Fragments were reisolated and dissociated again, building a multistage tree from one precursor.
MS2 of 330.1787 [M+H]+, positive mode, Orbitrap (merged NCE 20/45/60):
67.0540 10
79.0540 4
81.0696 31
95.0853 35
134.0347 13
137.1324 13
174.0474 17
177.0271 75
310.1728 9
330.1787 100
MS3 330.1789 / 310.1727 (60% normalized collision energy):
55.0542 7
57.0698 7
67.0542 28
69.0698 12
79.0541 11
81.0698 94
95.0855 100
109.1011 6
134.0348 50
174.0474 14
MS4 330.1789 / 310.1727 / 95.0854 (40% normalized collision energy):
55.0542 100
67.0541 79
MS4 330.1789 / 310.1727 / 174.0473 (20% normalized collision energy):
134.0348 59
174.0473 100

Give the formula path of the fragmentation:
C16H23F3N3O+, minus FH gives C16H22F2N3O+, minus C9H11F2N3O gives C7H11+
C16H23F3N3O+, minus FH gives C16H22F2N3O+, minus C10H16 gives C6H6F2N3O+
- What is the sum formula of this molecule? C16H22F3N3O
- Name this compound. 1,3,3-trimethyl-6-[1-methyl-5-(trifluoromethyl)-1H-pyrazole-4-carbonyl]-6-azabicyclo[3.2.1]octane
- Candidate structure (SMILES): Cn1ncc(C(=O)N2CC3(C)CC2CC(C)(C)C3)c1C(F)(F)F
